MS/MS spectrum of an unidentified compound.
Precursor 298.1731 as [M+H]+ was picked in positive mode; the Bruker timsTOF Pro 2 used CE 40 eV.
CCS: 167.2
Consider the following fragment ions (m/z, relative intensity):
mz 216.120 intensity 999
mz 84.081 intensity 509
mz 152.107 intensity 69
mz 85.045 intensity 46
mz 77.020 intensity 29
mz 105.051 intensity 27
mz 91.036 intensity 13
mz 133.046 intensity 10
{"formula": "C15H21F2N3O", "smiles": "Cc1nccn1CC1CCCN1C(=O)CC1CC(F)(F)C1"}
